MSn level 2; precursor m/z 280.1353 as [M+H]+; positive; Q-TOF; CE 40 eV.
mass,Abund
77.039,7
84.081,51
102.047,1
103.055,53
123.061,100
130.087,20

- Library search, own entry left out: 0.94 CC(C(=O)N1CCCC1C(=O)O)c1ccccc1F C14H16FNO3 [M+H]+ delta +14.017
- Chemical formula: C15H18FNO3
- Formula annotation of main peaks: 130.087 C6H12NO2+; 123.061 C8H8F+; 84.081 C5H10N+; 77.039 C6H5+
- What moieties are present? carboxylic acid, amide, benzene ring, piperidine, aryl fluoride
- Identify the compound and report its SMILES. CC(C(=O)N1CCCCC1C(=O)O)c1ccccc1F
